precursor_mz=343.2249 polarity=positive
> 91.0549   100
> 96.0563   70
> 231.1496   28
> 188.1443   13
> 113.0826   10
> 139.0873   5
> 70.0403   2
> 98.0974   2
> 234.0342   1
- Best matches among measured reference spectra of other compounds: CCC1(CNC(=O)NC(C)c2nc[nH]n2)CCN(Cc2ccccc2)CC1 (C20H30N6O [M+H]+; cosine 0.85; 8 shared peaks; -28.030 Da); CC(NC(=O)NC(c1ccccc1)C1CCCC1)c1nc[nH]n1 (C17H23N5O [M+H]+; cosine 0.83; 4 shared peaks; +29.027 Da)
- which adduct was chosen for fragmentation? [M+H]+
- What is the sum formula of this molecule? C18H26N6O
- Main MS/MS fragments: 231.1496 C14H19N2O+; 188.1443 C13H18N+; 139.0873 C7H11N2O+; 113.0826 C4H9N4+; 96.0563 C4H6N3+; 91.0549 C7H7+
- Annotated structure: c1nc(C(C)NC(=O)NCC2CCN(Cc3ccccc3)CC2)n[nH]1
- MS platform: Bruker timsTOF Pro 2
- Collision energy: 40 eV
- CCS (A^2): 183.7
